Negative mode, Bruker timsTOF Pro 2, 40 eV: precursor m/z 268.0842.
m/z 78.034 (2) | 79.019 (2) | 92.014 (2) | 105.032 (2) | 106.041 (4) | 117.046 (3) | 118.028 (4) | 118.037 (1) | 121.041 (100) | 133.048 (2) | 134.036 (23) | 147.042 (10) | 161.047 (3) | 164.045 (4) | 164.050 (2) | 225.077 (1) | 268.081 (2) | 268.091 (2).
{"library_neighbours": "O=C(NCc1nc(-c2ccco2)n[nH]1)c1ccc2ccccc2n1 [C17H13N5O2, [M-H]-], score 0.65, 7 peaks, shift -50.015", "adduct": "[M-H]-", "neutral_mass": "269.0913", "formula": "C13H11N5O2", "smiles": "O=C(NCc1nc(-c2ccco2)n[nH]1)c1ccccn1"}
